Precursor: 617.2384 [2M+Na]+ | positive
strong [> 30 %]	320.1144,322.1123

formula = C14H20ClN3O2
instrument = Bruker timsTOF Pro 2
collision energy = stepped 20/40/60 eV
ccs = 250.1
